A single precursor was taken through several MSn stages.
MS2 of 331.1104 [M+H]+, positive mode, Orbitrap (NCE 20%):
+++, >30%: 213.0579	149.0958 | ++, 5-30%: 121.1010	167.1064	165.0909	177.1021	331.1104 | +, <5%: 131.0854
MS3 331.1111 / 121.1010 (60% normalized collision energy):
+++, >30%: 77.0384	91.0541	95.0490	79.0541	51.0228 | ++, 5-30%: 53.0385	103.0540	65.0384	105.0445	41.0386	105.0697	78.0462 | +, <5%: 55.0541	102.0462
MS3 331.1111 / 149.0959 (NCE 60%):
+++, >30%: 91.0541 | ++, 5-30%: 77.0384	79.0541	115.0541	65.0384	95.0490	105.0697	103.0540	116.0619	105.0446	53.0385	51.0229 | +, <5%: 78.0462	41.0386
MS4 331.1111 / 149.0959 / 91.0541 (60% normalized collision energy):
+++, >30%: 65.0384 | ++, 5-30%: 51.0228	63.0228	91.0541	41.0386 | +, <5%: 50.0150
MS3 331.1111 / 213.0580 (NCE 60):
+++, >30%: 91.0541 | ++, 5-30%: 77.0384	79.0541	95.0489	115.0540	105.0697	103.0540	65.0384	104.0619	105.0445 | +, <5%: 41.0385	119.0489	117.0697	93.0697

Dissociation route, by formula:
C17H19N2O3S+, minus C8H6N2O3S gives C9H13+
C17H19N2O3S+, minus C7H6N2O2S gives C10H13O+, minus C3H6O gives C7H7+
C17H19N2O3S+, minus C7H6N2 gives C10H13O3S+
Question: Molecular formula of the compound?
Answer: C17H18N2O3S
Question: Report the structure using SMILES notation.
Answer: COc1c(C)cc(S(=O)(=O)n2cnc3ccccc32)c(C)c1C
